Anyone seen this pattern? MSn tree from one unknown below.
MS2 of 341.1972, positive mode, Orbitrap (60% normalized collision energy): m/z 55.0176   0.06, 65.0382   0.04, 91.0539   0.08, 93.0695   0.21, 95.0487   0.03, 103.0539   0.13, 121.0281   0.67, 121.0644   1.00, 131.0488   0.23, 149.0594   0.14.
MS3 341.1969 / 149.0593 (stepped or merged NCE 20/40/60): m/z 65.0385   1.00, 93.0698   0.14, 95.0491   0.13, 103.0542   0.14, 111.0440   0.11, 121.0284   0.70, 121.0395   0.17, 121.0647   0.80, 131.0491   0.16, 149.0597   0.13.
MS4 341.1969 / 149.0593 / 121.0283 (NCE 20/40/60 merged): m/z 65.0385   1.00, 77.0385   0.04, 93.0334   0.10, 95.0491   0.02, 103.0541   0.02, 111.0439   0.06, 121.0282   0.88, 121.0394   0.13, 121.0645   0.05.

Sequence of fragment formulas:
C19H25N4O2+, minus C10H16N4 gives C9H9O2+, minus C2H4 gives C7H5O2+
Q: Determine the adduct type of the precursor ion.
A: [M+H]+
Q: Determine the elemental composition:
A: C19H24N4O2
Q: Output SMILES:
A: CCOc1ccccc1C(=O)N1CCC(c2nc(C3CC3)n[nH]2)CC1
Q: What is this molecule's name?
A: 4-(5-CYCLOPROPYL-4H-1,2,4-TRIAZOL-3-YL)-1-(2-ETHOXYBENZOYL)PIPERIDINE
